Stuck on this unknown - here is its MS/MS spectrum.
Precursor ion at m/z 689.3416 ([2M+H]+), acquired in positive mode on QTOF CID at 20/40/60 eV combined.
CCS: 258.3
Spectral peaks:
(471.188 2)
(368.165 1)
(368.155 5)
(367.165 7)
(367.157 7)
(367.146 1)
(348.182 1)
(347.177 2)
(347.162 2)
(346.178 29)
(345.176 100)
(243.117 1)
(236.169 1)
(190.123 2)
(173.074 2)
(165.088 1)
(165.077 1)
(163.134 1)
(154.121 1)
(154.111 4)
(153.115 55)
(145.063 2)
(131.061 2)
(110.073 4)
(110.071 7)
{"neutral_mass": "344.1671", "fragments": "345.176 C18H25N4OS+, 153.115 C7H13N4+, 110.071 C5H8N3+", "formula": "C18H24N4OS", "smiles": "CC(C)C(Sc1ccccc1)C(=O)N(C)Cc1nnc2n1CCC2", "name": "N,3-dimethyl-2-(phenylsulfanyl)-N-({5H,6H,7H-pyrrolo[2,1-c][1,2,4]triazol-3-yl}methyl)butanamide"}
